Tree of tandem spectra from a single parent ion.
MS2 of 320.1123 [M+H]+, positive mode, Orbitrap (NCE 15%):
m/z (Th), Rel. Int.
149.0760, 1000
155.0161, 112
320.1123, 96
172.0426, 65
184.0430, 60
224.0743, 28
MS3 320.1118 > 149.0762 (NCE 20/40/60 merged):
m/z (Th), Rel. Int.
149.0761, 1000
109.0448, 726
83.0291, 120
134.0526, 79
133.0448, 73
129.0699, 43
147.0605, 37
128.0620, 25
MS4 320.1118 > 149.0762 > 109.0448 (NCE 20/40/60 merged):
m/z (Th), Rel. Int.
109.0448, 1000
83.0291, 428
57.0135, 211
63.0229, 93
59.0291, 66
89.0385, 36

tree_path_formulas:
C17H19FNO2S+ -(C7H9NO2S)-> C10H10F+ -(C3H4)-> C7H6F+
formula: C17H18FNO2S
smiles: Cc1ccc(S(=O)(=O)N2CCCC2c2ccc(F)cc2)cc1
name: Ro 67-7476
